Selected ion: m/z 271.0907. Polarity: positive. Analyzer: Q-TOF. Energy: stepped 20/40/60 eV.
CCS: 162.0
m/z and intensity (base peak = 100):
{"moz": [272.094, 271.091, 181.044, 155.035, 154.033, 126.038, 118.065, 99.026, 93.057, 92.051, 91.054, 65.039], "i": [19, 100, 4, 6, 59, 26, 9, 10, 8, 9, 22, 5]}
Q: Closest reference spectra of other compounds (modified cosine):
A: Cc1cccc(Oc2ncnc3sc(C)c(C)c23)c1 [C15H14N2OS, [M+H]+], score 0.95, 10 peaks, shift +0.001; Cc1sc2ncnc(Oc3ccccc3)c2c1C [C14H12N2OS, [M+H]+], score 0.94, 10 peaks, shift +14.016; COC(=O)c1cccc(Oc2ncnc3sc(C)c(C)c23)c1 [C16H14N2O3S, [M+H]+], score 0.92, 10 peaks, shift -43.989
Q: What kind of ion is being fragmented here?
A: [M+H]+
Q: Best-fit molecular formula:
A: C15H14N2OS
Q: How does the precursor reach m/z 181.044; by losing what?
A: C7H6
Q: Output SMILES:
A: Cc1ccccc1Oc1ncnc2sc(C)c(C)c12
